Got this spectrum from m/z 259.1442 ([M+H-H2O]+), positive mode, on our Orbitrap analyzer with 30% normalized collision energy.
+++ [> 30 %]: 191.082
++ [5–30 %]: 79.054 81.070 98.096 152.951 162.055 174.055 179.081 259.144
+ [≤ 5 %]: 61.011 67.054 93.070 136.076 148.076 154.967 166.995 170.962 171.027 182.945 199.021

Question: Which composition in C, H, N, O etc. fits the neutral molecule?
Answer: C15H20N2O3
Question: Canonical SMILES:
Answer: O=C(NCCC1(O)CCC1)Nc1cccc2c1CCO2
